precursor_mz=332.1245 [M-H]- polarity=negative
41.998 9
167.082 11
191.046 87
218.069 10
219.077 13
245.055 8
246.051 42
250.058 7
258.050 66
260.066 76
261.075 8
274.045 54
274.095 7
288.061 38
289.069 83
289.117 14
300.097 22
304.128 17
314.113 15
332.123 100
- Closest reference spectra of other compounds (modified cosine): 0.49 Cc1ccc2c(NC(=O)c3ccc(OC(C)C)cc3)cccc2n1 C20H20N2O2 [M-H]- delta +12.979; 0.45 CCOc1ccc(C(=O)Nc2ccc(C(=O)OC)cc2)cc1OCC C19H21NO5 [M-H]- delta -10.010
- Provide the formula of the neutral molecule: C16H19N3O5
- What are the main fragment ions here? 289.069 C13H11N3O5-, 260.066 C12H10N3O4-, 191.046 C9H7N2O3-
- Degrees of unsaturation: 9
- Compound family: Diazines / Pyrimidines and pyrimidine derivatives
- Substructures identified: lactam; alcohol; methoxy; pyrimidine
- Report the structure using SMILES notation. COC1=Cc2c(nc3n(c2=O)C(C)C(=O)NC3(O)C(C)C)OC=C1
- Instrument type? Orbitrap ID-X
- Energy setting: NCE 15
